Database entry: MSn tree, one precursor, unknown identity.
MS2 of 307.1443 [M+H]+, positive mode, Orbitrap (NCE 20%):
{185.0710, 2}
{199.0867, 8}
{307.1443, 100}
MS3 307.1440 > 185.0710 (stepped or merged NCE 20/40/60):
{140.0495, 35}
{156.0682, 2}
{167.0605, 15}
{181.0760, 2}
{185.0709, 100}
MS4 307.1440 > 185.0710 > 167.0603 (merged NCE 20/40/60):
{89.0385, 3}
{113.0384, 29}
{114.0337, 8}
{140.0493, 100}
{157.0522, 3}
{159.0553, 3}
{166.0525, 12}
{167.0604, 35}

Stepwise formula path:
C19H19N2O2+ -(C8H10O)-> C11H9N2O+ -(H2O)-> C11H7N2+
FORMULA	C19H18N2O2
SMILES	c1(NC(=O)COc2cccc(C)c2)cccc2nc(C)ccc12
